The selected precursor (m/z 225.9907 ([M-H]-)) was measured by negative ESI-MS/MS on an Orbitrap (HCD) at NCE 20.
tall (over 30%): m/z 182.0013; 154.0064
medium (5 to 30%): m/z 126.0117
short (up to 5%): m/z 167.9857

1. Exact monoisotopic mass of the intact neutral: 226.9985
2. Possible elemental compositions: C6H8F2NO2PS (-0.7 ppm), C7H8ClF2NOS (-1.5 ppm), C8H6NO5P (-1.7 ppm), C9H6ClNO4 (-2.5 ppm), C8H6FN3S2 (-3.3 ppm); 8 CHNOPSFCl formulas within 5 ppm
3. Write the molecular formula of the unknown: C9H6ClNO4
4. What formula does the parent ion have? C9H5ClNO4-
5. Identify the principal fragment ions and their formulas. 182.0013 C8H5ClNO2-, 154.0064 C7H5ClNO-, 126.0117 C6H5ClN-
6. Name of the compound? (5-Chloro-2-oxo-benzooxazol-3-yl)-acetic acid
7. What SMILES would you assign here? O=C(O)Cn1c(=O)oc2ccc(Cl)cc21
